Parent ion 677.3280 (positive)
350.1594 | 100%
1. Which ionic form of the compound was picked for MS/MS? [2M+Na]+
2. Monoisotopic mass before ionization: 327.1695
3. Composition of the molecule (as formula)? C17H21N5O2
4. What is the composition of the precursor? C34H42N10NaO4+
5. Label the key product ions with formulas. 350.1594 C17H21N5NaO2+
6. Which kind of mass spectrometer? Bruker timsTOF Pro 2
7. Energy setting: 40 eV
8. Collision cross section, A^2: 266.0
